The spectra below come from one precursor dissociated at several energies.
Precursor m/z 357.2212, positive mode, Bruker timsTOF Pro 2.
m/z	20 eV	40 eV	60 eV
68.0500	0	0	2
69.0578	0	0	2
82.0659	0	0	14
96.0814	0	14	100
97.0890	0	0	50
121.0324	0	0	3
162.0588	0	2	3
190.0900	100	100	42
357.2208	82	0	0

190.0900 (C8H16NO2S+) is most intense at low collision energy but is overtaken by 96.0814 (C6H10N+) at high collision energy.
Adduct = [M+H]+
Fragments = 190.0900 C8H16NO2S+, 97.0890 C6H11N+, 96.0814 C6H10N+, 82.0659 C5H8N+
Formula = C18H32N2O3S
Name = 2-cyclopentyl-1-[(2S)-1-[2-(ethanesulfonyl)ethyl]pyrrolidine-2-carbonyl]pyrrolidine
Smiles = CCS(=O)(=O)CCN1CCCC1C(=O)N1CCCC1C1CCCC1
